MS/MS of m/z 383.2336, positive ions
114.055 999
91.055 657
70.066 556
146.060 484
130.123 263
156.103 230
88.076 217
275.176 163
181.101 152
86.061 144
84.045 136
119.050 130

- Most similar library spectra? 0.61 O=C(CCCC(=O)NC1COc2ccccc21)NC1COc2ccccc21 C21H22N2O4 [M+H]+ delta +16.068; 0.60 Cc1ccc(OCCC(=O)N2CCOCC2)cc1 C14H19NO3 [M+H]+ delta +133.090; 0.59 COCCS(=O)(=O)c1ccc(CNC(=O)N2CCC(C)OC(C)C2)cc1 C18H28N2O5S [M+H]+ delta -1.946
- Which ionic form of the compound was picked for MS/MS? [M+H]+
- Formulas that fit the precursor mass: C17H36Cl2N4O (-0.8 ppm), C23H30N2O3 (+1.8 ppm), C21H35O4P (-2.5 ppm), C22H35ClO3 (-3.0 ppm), C20H34N2O3S (-7.0 ppm); 47 CHNOPSFCl formulas within 10 ppm
- State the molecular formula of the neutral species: C23H30N2O3
- Elemental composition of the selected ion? C23H31N2O3+
- Single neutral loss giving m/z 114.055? C18H23NO
- Connectivity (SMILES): CC1CCN(C(=O)NCc2ccccc2COCc2ccccc2)CC(C)O1
- Instrument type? Bruker timsTOF Pro 2
- Energy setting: 40 eV
- CCS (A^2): 191.8
